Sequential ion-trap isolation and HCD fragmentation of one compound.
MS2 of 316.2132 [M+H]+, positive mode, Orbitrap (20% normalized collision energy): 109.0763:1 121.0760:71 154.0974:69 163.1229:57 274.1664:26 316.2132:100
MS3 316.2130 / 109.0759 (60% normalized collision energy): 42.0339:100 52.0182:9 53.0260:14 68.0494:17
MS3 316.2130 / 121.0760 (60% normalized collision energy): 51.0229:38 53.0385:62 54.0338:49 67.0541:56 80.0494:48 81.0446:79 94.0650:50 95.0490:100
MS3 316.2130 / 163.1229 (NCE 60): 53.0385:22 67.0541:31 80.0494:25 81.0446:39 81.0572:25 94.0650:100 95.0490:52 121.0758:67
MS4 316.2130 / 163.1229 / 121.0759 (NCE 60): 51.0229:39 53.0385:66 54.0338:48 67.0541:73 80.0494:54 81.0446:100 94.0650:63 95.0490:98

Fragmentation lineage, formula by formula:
C17H26N5O+, minus C11H17N3O gives C6H9N2+
C17H26N5O+, minus C10H17N3O gives C7H9N2+
C17H26N5O+, minus C7H11N3O gives C10H15N2+, minus C3H6 gives C7H9N2+
FORMULA: C17H25N5O
SMILES: Cc1n[nH]c(C)c1CC(=O)NC1CCCc2cnn(C(C)C)c21
